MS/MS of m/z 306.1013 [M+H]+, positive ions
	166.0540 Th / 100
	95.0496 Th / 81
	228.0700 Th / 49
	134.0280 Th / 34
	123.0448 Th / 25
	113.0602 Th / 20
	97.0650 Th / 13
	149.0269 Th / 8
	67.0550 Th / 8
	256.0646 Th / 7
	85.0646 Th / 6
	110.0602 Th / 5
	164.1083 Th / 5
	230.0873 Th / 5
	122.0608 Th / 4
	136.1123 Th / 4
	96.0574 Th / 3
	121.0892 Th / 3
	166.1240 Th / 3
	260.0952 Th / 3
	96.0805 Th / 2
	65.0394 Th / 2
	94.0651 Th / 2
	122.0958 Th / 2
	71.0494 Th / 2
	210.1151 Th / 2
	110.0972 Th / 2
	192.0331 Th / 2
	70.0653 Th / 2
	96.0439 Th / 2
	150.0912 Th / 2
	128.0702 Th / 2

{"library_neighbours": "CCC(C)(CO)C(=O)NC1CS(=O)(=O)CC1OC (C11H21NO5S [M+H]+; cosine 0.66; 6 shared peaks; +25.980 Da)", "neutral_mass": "305.0933", "candidate_formulas": "C12H19NO6S (+2.3 ppm), C11H9F2N9 (-2.9 ppm), C14H21Cl2NO2 (-3.0 ppm), C8H18F3N5S2 (-5.1 ppm), C11H22Cl2FNO3 (-6.7 ppm); 48 CHNOPSFCl formulas within 10 ppm", "formula": "C12H19NO6S", "groups": "carboxylic acid, amide, sulfone, methoxy", "smiles": "COC1CS(=O)(=O)CC1NC(=O)C1(C(=O)O)CC1(C)C", "instrument": "Bruker timsTOF Pro 2", "collision_energy": "40 eV", "ccs": "165.7"}
